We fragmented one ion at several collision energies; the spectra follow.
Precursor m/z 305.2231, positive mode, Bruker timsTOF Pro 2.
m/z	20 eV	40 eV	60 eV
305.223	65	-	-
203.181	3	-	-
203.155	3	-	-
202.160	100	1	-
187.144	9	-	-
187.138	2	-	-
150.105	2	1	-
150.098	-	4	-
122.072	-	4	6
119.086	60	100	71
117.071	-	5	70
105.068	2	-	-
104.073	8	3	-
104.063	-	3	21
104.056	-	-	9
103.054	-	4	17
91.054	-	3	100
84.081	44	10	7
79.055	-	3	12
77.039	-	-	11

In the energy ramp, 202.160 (C14H20N+) starts as the base peak and 91.054 (C7H7+) ends as it.
adduct	[M+H]+
fragments	202.160 C14H20N+; 119.086 C9H11+; 117.071 C9H9+; 104.063 C8H8+; 103.054 C8H7+; 91.054 C7H7+; 84.081 C5H10N+; 79.055 C6H7+
formula	C18H28N2O2
smiles	CCN(CC(=O)O)C1CCN(C(C)c2cccc(C)c2)CC1
